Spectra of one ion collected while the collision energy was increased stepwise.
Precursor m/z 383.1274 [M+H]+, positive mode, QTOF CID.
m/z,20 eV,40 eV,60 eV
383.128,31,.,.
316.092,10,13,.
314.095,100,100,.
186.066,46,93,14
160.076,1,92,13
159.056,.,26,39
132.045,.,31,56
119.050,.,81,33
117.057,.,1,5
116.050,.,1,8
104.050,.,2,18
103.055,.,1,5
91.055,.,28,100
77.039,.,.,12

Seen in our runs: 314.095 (C18H17ClNO2+) tops the low-energy scan, 91.055 (C7H7+) tops the high-energy scan.
{"fragments": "314.095 C18H17ClNO2+, 186.066 C10H8N3O+, 160.076 C10H10NO+, 132.045 C8H6NO+, 119.050 C8H7O+, 104.050 C7H6N+, 91.055 C7H7+, 77.039 C6H5+", "formula": "C20H19ClN4O2", "smiles": "O=C(c1ccccc1Cn1cncn1)N1CCOC(c2cccc(Cl)c2)C1", "name": "2-(3-chlorophenyl)-4-{2-[(1H-1,2,4-triazol-1-yl)methyl]benzoyl}morpholine"}
